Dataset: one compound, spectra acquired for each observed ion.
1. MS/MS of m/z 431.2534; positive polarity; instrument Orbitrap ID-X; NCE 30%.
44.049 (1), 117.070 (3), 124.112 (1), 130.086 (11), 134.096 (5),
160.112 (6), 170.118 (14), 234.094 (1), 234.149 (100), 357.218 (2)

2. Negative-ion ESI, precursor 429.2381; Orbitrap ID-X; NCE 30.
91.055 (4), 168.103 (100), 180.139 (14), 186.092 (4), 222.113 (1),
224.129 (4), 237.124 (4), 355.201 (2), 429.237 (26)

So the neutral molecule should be 430.2461 from 431.2534 as [M+H]+; 430.2454 from 429.2381 as [M-H]-.
1. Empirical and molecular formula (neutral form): C24H34N2O5
2. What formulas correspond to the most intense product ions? from the [M-H]- precursor, 224.129 C12H18NO3-; 186.092 C12H12NO-; 180.139 C11H18NO-; 168.103 C9H14NO2-; 91.055 C7H7-
3. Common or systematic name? trandolapril
4. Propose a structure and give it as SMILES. CCOC(=O)C(CCc1ccccc1)NC(C)C(=O)N1C(C(=O)O)CC2CCCCC21
